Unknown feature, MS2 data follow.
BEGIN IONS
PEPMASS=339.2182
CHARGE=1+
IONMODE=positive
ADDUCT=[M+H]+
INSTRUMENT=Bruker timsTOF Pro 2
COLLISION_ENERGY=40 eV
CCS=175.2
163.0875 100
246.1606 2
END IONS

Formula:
C20H26N4O
What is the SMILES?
Cn1nc2c(c1C(=O)N1CCCC(Nc3ccccc3)C1)CCCC2
Assigned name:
1-(2-methyl-4,5,6,7-tetrahydro-2H-indazole-3-carbonyl)-N-phenylpiperidin-3-amine
